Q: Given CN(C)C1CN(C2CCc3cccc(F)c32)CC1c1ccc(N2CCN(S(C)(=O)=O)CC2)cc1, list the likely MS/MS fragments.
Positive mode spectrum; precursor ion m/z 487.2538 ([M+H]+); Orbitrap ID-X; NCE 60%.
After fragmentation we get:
58.0649 4 C3H8N+
68.0491 8 C4H6N+
70.0648 2 C4H8N+
87.0915 3 C4H11N2+
115.0540 8 C9H7+
133.0448 4 C9H6F+
135.0602 100 C9H8F+
158.0963 4 C11H12N+
161.1068 3 C10H13N2+
170.0964 19 C12H12N+
187.1231 31 C12H15N2+
212.1308 2 C14H16N2+
214.1343 9 C13H16N3+
229.1578 14
230.1661 2
253.1011 2
308.1444 3
